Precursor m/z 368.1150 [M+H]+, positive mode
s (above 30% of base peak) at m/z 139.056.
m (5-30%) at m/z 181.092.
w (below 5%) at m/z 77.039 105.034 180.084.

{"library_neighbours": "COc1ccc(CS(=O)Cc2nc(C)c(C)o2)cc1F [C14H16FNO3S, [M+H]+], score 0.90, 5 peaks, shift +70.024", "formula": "C18H22FNO2S2", "fragments": "181.092 C10H15NS+, 139.056 C8H8FO+", "smiles": "COc1ccc(CS(=O)Cc2csc(C3CCCCC3)n2)cc1F", "instrument": "Bruker timsTOF Pro 2", "collision_energy": "40 eV", "ccs": "177.2"}
